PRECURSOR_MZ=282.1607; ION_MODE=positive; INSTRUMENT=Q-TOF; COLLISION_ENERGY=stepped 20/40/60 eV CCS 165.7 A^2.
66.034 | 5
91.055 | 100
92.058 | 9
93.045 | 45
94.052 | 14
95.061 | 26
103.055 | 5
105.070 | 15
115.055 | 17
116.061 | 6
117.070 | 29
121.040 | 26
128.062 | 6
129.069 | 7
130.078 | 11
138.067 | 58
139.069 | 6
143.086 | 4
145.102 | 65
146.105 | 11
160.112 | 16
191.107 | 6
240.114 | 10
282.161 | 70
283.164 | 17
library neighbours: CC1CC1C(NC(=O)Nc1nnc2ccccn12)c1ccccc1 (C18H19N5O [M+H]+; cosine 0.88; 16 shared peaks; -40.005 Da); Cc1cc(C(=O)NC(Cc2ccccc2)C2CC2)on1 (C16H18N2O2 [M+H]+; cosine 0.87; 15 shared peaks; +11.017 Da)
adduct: [M+H]+
formula: C17H19N3O
fragments: 145.102 C11H13+; 138.067 C6H8N3O+; 121.040 C6H5N2O+; 117.070 C9H9+; 115.055 C9H7+; 95.061 C5H7N2+; 93.045 C5H5N2+; 91.055 C7H7+
smiles: C1CC1C(Cc1ccccc1)NC(=O)c1cnc(C)cn1
name: N-(1-cyclopropyl-2-phenylethyl)-5-methylpyrazine-2-carboxamide
